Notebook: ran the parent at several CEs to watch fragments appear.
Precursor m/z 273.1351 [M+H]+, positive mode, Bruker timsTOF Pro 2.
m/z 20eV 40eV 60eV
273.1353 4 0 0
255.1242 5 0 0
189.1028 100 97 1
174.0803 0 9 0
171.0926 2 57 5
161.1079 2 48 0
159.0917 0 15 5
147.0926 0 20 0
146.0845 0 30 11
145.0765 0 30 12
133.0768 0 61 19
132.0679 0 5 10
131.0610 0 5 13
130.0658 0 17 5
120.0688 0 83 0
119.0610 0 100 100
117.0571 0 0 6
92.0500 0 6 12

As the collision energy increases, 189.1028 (C11H13N2O+) gives way to 119.0610 (C7H7N2+) as the dominant ion.
Peak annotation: 189.1028 C11H13N2O+; 171.0926 C11H11N2+; 161.1079 C10H13N2+; 159.0917 C10H11N2+; 147.0926 C9H11N2+; 146.0845 C9H10N2+; 145.0765 C9H9N2+; 133.0768 C8H9N2+
Proposed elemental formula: C14H16N4O2
Canonical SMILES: c1cccc(N2CCCC2=O)c1NCc1nc(C)no1
What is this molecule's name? 1-(2-{[(3-methyl-1,2,4-oxadiazol-5-yl)methyl]amino}phenyl)pyrrolidin-2-one
